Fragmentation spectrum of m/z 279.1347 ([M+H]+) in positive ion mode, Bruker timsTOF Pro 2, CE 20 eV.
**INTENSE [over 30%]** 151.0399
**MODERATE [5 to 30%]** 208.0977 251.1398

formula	C14H18N2O4
fragments	251.1398 C13H19N2O3+; 208.0977 C11H14NO3+; 151.0399 C8H7O3+
smiles	COc1ccc(O)cc1C(=O)N1CCCNC(=O)C1C
name	4-(5-hydroxy-2-methoxybenzoyl)-3-methyl-1,4-diazepan-2-one
